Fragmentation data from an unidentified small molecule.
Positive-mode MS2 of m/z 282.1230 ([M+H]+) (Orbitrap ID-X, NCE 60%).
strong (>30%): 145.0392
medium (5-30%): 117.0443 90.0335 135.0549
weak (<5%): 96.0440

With [M+H]+ as the ion type, we get M = 282.1230 - 1.0073 = 281.1157.
formula_candidates=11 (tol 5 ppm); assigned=C16H15N3O2; error=-2.5 ppm; rdbe=11
Fragment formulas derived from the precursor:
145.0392 C8H5N2O+, loss of C8H11NO
117.0443 C7H5N2+, loss of C9H11NO2
90.0335 C6H4N+, loss of C10H12N2O2
Candidate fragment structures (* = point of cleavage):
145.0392 *C(=O)c1cnn2ccccc12
117.0443 *c1cnn2ccccc12
The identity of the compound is COc1cc(C)ccc1NC(=O)c1cnn2ccccc12, formula C16H15N3O2.
